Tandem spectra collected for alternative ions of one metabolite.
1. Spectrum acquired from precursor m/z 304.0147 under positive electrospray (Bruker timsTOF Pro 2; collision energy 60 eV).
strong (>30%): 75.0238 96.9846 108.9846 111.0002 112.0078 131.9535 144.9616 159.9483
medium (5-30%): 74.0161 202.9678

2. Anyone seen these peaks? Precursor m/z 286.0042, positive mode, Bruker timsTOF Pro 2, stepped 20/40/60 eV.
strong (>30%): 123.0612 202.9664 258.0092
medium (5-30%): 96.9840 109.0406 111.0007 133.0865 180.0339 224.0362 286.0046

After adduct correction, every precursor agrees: 303.0074 from 304.0147 as [M+H]+; 303.0075 from 286.0042 as [M+H-H2O]+.
{"formula": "C12H11Cl2NO4", "fragments": "from the [M+H-H2O]+ precursor, 258.0092 C11H10Cl2NO2+; 202.9664 C8H5Cl2O2+; 111.0007 C6H4Cl+", "smiles": "COc1c(Cl)cc(C(=O)NC2(C(=O)O)CC2)cc1Cl"}
